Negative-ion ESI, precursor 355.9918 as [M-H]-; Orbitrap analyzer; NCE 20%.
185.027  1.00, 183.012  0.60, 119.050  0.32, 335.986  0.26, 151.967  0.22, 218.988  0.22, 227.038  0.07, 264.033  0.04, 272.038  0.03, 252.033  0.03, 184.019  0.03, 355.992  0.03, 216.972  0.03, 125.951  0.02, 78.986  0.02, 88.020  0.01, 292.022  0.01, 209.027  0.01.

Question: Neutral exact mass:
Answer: 357.0005
Question: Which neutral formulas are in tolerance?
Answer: C13H7Cl2F2N5O (-1.4 ppm), C12H8ClN3O8 (-2.6 ppm), C12H14Cl2FNO4S (-3.9 ppm); 68 CHNOPSFCl formulas within 5 ppm
Question: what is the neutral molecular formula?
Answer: C12H14Cl2FNO4S
Question: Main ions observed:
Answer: 335.986 C12H12Cl2NO4S-, 272.038 C11H11FNO4S-, 264.033 C12H10NO4S-, 252.033 C11H10NO4S-, 227.038 C10H11O4S-, 185.027 C8H9O3S-, 183.012 C8H7O3S-, 151.967 C4H4Cl2NO-
Question: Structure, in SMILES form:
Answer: O=S(C)(=O)c1ccc(C(O)C(CF)NC(=O)C(Cl)Cl)cc1
Question: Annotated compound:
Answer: Florfenicol
